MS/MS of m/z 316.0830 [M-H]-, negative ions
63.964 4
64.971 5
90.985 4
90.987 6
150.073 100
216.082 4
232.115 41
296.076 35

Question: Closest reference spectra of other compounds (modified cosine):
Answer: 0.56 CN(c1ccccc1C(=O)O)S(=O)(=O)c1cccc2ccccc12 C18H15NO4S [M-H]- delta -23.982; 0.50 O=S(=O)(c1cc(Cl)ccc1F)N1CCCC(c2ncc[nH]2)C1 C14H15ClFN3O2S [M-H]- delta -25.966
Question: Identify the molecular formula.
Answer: C14H17F2NO3S
Question: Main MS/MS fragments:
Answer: 296.076 C14H15FNO3S-; 216.082 C13H11FNO-; 150.073 C9H9FN-; 90.987 C2H3O2S-; 64.971 HO2S-
Question: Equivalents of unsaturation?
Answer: 6
Question: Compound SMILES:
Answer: CC(CNC(=O)C1CCS(=O)(=O)C1)c1ccc(F)cc1F
Question: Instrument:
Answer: Bruker timsTOF Pro 2
Question: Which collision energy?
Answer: 20 eV
Question: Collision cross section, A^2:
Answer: 170.7
